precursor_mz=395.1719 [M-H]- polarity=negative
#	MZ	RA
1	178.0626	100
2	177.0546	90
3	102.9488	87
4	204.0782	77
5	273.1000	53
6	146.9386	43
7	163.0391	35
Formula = C21H24N4O4
Precursor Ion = C21H23N4O4-
Fragments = 273.1000 C13H13N4O3-; 204.0782 C10H10N3O2-; 178.0626 C8H8N3O2-
Smiles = Cn1c(=O)c2cc(C(=O)NCc3ccccc3)n(CC3CCCO3)c2n(C)c1=O
Instrument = Orbitrap ID-X
Collision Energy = 60% (normalized)
